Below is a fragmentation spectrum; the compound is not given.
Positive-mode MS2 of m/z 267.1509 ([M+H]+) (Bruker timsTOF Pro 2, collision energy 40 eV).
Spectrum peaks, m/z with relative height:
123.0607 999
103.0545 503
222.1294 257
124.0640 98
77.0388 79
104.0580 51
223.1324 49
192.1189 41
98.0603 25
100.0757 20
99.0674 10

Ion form [M+H]+; neutral M computed as 267.1509 - 1.0073 = 266.1436.
Note: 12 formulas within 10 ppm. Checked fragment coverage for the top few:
C14H19FN2O2 +2.1 ppm, 93%
C14H22N2OS -6.2 ppm, 29%
C17H18N2O +6.4 ppm, 29%
C7H16F2N8O +7.9 ppm, 75%
Final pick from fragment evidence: C14H19FN2O2, at +2.1 ppm, RDBE 6.
Peak-by-peak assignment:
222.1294 C13H17FNO+, loss of formamide (or NH3 + CO) (CH3NO)
192.1189 C12H15FN+, loss of C2H5NO2
123.0607 C8H8F+, loss of C6H12N2O2
103.0545 C8H7+, loss of C6H13FN2O2
77.0388 C6H5+, loss of C8H15FN2O2; phenyl
Rough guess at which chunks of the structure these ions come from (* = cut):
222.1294 *C1C(C)OCCN1CCc1ccccc1F
123.0607 *CCc1ccccc1F
103.0545 *CCc1ccccc1*
77.0388 *c1ccccc1*
What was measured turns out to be CC1OCCN(CCc2ccccc2F)C1C(N)=O, i.e. C14H19FN2O2.
